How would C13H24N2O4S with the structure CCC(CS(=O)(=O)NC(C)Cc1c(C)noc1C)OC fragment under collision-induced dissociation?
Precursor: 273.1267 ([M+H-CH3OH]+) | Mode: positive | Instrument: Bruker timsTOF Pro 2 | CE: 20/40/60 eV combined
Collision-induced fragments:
Tall [30-100%] | 138.092
Medium [5-30%] | 80.050; 81.058; 95.073; 96.081; 273.127
Short [0-5%] | 79.055; 94.065
CCS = 160.0
